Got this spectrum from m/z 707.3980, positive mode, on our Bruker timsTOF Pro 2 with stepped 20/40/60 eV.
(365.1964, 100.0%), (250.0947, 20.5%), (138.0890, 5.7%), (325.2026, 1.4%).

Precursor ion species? [2M+Na]+
From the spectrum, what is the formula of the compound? C19H26N4O2
Structure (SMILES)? CC1CCN(C(=O)NCCc2nccn2Cc2ccccc2)C1CO
